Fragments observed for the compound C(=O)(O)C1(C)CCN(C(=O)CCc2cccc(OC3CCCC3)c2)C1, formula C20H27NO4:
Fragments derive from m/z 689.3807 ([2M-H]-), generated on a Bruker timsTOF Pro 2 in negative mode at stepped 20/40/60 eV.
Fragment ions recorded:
[128.0718,16% | 232.1340,5% | 300.1970,10% | 344.1881,100%]
CCS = 260.3
